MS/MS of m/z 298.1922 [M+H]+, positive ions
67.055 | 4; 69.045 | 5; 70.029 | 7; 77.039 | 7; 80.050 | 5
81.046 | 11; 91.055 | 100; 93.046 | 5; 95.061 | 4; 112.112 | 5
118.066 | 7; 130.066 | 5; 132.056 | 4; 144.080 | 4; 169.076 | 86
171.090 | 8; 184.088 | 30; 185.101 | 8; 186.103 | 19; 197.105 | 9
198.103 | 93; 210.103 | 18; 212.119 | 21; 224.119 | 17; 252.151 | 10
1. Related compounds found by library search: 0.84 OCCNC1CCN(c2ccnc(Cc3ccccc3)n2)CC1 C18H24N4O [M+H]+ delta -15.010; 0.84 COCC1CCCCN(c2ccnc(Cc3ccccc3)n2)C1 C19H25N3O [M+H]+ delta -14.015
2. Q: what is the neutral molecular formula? C18H23N3O
3. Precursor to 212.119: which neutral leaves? C5H10O
4. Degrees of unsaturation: 9
5. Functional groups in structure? alcohol, benzene ring, piperidine, pyrimidine
6. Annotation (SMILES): OCCC1CCCN(c2ccnc(Cc3ccccc3)n2)C1
7. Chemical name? 2-[1-(2-benzylpyrimidin-4-yl)piperidin-3-yl]ethan-1-ol
8. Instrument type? Bruker timsTOF Pro 2
9. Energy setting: 60 eV
10. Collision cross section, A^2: 176.6
